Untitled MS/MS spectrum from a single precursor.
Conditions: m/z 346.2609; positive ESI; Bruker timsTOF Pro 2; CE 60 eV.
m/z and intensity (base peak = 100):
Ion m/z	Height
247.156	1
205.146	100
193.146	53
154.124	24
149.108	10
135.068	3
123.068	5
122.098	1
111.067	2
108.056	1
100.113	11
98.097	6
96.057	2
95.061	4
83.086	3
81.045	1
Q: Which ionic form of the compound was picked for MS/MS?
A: [M+H]+
Q: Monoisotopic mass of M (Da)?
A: 345.2529
Q: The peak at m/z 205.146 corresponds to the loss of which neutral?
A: C8H15NO
Q: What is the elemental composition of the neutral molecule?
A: C19H31N5O
Q: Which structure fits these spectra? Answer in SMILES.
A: CC1CCCN(c2cc(NCCC(=O)N3CCCCCC3)ncn2)C1
